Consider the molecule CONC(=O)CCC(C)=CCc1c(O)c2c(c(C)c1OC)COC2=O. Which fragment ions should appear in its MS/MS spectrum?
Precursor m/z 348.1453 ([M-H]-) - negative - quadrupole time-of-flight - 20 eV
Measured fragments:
<pre>
348.145:1.00 C18H22NO6-
316.118:0.19 C17H18NO5-
245.082:0.12 C14H13O4-
284.092:0.10 C16H14NO4-
273.112:0.10 C16H17O4-
203.034:0.08
318.134:0.06 C17H20NO5-
301.103:0.05
</pre>
